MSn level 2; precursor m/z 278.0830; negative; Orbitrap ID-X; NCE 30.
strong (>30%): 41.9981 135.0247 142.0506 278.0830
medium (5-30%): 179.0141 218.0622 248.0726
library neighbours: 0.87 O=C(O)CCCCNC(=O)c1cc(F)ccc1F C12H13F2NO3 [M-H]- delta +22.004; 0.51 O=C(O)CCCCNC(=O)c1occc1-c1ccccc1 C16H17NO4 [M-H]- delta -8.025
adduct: [M-H]-
candidate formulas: C14H14FNO4 (-1.5 ppm), C8H15FN5O3P (+2.2 ppm), C15H15F2NS (+3.4 ppm), C5H13F4N7S (+4.8 ppm); 16 CHNOPSFCl formulas within 5 ppm
formula: C14H14FNO4
precursor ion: C14H13FNO4-
smiles: C1(CO)(NC(=O)c2cc(F)cc3ccoc23)CCOC1
